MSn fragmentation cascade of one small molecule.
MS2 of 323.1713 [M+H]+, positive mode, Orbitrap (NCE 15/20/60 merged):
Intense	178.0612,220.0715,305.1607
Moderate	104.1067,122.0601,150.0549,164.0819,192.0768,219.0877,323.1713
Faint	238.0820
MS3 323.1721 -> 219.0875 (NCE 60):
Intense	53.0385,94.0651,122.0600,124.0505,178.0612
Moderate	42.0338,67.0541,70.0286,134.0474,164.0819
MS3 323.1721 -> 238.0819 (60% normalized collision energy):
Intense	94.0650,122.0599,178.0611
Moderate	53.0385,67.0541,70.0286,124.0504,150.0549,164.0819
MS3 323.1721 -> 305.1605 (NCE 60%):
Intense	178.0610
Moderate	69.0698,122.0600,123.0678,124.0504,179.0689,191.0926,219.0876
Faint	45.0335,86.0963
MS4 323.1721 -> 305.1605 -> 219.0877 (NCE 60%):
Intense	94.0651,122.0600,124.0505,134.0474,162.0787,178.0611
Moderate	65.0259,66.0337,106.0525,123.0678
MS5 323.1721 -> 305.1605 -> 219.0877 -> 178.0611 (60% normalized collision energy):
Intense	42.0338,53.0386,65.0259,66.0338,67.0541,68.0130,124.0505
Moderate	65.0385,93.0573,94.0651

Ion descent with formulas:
C15H23N4O4+ -(C5H12O2)-> C10H11N4O2+
C15H23N4O4+ -(H2O)-> C15H21N4O3+ -(C5H10O)-> C10H11N4O2+ -(C2H3N)-> C8H8N3O2+
Formula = C15H22N4O4
Smiles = N(C(=O)CCc1c(C)[nH]c2cc(=O)[nH]n2c1=O)C(CO)C(C)C
